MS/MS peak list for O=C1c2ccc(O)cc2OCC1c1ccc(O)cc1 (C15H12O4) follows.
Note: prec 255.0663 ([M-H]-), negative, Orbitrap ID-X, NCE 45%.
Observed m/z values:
[91.018,20] C6H3O-;[93.034,2] C6H5O-;[119.050,3] C8H7O-;
[121.029,8] C7H5O2-;[135.008,19] C7H3O3-;[149.024,100] C8H5O3-;
[153.018,9];[255.065,2] C15H11O4-
